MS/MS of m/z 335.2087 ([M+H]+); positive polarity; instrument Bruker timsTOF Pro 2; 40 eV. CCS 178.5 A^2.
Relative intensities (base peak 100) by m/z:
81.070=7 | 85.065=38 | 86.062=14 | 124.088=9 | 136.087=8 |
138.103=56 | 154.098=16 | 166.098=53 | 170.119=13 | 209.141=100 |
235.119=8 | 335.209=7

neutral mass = 334.2005
precursor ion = C17H27N4O3+
fragments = 209.141 C10H17N4O+; 166.098 C8H12N3O+; 154.098 C7H12N3O+; 138.103 C7H12N3+; 85.065 C5H9O+
formula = C17H26N4O3
rdbe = 7
groups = amide; aniline nitrogen; morpholine; pyrimidine
smiles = CN(C)c1nccc(C2CN(C(=O)CC3CCCCO3)CCO2)n1
